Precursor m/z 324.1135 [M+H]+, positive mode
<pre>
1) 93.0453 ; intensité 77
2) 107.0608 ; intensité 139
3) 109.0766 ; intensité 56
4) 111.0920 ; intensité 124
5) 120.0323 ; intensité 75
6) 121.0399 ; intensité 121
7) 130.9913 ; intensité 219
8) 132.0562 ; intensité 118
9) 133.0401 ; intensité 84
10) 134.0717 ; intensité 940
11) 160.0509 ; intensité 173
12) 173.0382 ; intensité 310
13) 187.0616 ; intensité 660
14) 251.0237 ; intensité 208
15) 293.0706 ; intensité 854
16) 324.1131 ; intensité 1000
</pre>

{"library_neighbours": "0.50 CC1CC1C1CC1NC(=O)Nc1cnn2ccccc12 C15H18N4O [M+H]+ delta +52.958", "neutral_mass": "323.1052", "formula": "C13H17N5O3S", "neutral_losses": "CH5N (methylamine) to 293.0706", "name": "N-methyl-2-[1-(propan-2-yl)-1H-imidazole-4-sulfonamido]pyridine-3-carboxamide", "smiles": "CNC(=O)c1cccnc1NS(=O)(=O)c1cn(C(C)C)cn1", "instrument": "Bruker timsTOF Pro 2", "collision_energy": "stepped 20/40/60 eV", "ccs": "176.7"}
